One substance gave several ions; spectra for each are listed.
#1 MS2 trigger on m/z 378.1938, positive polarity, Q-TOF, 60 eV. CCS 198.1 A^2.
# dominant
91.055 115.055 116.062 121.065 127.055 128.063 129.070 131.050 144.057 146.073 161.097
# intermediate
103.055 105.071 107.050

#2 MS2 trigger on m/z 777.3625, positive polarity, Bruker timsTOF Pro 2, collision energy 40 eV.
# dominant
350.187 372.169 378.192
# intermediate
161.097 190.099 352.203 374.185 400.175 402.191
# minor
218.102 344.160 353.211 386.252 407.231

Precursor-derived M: 377.1865 from 378.1938 as [M+H]+; 377.1866 from 777.3625 as [2M+Na]+.
formula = C21H23N5O2
fragments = from the [M+H]+ precursor, 144.057 C8H6N3+, 131.050 C9H7O+, 128.063 C10H8+, 121.065 C8H9O+, 91.055 C7H7+
smiles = C1C(c2cccc(OC)c2)CC1N(C)C(=O)Cn1nnc(-c2ccccc2)n1
